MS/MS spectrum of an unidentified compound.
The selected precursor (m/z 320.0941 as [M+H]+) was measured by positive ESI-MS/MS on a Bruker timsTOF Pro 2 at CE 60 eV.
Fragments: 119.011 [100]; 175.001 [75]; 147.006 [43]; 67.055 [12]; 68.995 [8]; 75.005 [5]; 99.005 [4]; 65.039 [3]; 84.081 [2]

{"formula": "C14H16F3NO2S", "smiles": "CCSC1CCC(NC(=O)c2cc(F)c(F)c(O)c2F)C1"}
